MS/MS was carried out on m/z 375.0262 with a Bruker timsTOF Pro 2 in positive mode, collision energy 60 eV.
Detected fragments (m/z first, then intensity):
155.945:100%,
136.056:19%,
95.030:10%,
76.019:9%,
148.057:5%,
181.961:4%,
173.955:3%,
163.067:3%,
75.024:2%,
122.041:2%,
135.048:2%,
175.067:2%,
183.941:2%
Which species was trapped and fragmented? [M+H]+
Elemental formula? C16H12BrFN4O
Label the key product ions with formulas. 95.030 C6H4F+
What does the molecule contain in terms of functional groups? amide; benzene ring; pyridine; pyrazole; aryl fluoride; aryl bromide
Structure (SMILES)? Cc1c(NC(=O)c2ccc(Br)cn2)cnn1-c1ccccc1F
